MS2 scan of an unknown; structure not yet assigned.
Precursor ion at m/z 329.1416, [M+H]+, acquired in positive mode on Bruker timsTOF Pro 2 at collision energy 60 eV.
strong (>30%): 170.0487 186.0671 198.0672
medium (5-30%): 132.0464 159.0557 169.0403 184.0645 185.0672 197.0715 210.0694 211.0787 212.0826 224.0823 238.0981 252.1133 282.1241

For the [M+H]+ case the neutral comes to 329.1416 - 1.0073 = 328.1343 Da.
Elemental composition C17H17FN4O2 (+2.3 ppm, RDBE 11), picked from 52 formulas within 10 ppm.
Interpretation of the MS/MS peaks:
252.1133 C15H14N3O+, loss of C2H4FNO
224.0823 C13H10N3O+, loss of C4H8FNO
Identified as FC(C(N)=O)C1CCN(c2ncnc3c2oc2ccccc23)CC1 (molecular formula C17H17FN4O2).
